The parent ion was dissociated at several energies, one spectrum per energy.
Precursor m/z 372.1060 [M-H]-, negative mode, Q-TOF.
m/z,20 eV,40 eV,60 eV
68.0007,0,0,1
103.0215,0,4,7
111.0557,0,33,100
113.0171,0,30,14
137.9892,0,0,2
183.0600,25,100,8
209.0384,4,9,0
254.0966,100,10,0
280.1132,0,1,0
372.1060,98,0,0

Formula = C15H23N3O4S2
Smiles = C1CS(=O)(=O)CC1N(CC)C(=O)Cc1csc(NC(=O)C(C)C)n1
Name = N-(4-{[(1,1-dioxo-1lambda6-thiolan-3-yl)(ethyl)carbamoyl]methyl}-1,3-thiazol-2-yl)-2-methylpropanamide
